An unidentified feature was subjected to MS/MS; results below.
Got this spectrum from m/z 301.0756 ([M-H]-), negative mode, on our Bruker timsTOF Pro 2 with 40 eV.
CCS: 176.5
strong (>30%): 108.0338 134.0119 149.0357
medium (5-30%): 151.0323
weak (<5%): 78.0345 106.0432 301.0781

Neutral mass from [M-H]-: 301.0756 + 1.0073 = 302.0829 Da.
Filtering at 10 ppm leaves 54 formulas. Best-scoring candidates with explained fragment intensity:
C9H15ClN8S 0.0 ppm, 100%
C16H15ClN2O2 +2.2 ppm, 100%
C11H16Cl2N6 +5.1 ppm, 100%
Both C16H15ClN2O2 and C11H16Cl2N6 account for the product ions equally. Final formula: C16H15ClN2O2 (+2.2 ppm, RDBE 10).
Top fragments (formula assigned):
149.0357 C7H5N2O2-, loss of C9H9Cl
134.0119 C6H2N2O2-, loss of C10H12Cl
108.0338 C5H4N2O-, loss of C11H10ClO
78.0345 C5H4N-, loss of C11H10ClNO2
Observed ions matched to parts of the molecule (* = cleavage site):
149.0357 *C(=O)Nc1ccc(=O)n(C)c1
134.0119 *C(=O)Nc1ccc(=O)n(*)c1
108.0338 *Nc1ccc(=O)n(*)c1
We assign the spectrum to 1-(3-chlorophenyl)-N-(1-methyl-6-oxo-1,6-dihydropyridin-3-yl)cyclopropane-1-carboxamide, formula C16H15ClN2O2, SMILES Cn1cc(NC(=O)C2(c3cccc(Cl)c3)CC2)ccc1=O.
